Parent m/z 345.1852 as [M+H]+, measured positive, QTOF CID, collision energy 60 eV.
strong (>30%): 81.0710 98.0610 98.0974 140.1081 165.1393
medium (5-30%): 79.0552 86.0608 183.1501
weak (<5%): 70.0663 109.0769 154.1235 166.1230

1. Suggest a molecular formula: C16H28N2O4S
2. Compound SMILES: C(=O)(CS(=O)(=O)C(C)(C)C)N1CCCCC1CN1CCCC1=O
